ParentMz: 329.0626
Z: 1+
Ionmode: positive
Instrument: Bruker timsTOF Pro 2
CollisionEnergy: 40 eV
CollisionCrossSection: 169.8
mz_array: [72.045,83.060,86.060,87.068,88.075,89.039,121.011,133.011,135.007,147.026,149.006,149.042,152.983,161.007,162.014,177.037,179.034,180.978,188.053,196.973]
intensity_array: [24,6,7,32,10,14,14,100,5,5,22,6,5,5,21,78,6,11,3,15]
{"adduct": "[M+H]+", "formula": "C13H16N2O4S2", "groups": "amide, methoxy, sulfonamide, benzene ring, thiophene", "smiles": "O=S(=O)(c1cc2ccccc2s1)N(C)C(COC)C(N)=O"}
